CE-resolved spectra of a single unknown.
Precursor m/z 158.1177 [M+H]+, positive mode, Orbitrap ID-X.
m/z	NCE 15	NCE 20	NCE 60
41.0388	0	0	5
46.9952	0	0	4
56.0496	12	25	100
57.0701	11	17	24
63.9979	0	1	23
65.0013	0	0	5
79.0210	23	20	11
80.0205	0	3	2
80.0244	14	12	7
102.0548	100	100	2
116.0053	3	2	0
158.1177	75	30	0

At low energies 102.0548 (C4H8NO2+) dominates the spectrum; 56.0496 (C3H6N+) does so at high energies.
From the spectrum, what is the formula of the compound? C8H15NO2
2D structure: CC(C)(C)N1CCC1C(=O)O
